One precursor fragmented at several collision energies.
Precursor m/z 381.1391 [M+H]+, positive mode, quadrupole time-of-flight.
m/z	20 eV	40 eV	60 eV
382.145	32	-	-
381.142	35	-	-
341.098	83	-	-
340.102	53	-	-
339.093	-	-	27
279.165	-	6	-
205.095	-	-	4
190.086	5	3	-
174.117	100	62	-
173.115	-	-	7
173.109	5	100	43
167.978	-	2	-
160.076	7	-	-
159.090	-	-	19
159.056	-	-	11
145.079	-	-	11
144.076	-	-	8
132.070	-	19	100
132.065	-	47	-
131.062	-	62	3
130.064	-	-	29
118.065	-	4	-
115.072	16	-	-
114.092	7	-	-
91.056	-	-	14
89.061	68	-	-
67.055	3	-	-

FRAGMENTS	173.109 C11H13N2+; 159.090 C10H11N2+; 131.062 C8H7N2+; 130.064 C9H8N+
FORMULA	C20H20N4O2S
SMILES	O=S(=O)(c1cnn(-c2ccccc2)c1)N1CCN(C2CC2)c2ccccc21
NAME	1-cyclopropyl-4-[(1-phenyl-1H-pyrazol-4-yl)sulfonyl]-1,2,3,4-tetrahydroquinoxaline
